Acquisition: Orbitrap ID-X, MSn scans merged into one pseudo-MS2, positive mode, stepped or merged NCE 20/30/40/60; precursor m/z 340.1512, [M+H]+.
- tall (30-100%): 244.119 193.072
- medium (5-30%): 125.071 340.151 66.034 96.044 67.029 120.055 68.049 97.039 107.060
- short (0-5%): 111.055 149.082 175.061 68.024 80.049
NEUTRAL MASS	339.1444
FORMULA	C16H17N7O2
SMILES	Cc1cc(C)n2nc(C(=O)N3CCC(Oc4ncccn4)C3)nc2n1
